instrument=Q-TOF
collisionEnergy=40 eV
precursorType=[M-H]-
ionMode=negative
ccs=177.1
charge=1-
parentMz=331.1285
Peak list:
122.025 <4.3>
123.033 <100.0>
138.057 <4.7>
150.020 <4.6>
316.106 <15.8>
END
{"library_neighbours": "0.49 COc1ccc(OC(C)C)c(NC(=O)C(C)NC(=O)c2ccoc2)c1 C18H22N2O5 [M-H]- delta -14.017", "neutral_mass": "332.1348", "formula": "C15H19F3N2O3", "fragments": "316.106 C14H15F3N2O3-; 138.057 C7H8NO2-; 123.033 C6H5NO2-", "smiles": "COc1ccc(O)c(NC(=O)CN2CCC(C(F)(F)F)CC2)c1"}
